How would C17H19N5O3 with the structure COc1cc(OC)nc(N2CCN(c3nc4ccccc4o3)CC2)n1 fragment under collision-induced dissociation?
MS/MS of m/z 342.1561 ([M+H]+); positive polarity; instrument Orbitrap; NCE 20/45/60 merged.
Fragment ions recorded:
83.060	6	C4H7N2+
134.060	4
137.058	2	C6H7N3O+
139.050	3	C6H7N2O2+
139.074	7	C6H9N3O+
161.071	17	C9H9N2O+
165.053	3	C7H7N3O2+
165.090	5	C8H11N3O+
166.061	3	C7H8N3O2+
167.069	12	C7H9N3O2+
178.061	2	C8H8N3O2+
182.092	55	C8H12N3O2+
192.077	2	C9H10N3O2+
193.085	6	C9H11N3O2+
208.108	30	C10H14N3O2+
209.104	3	C9H13N4O2+
342.156	100	C17H20N5O3+
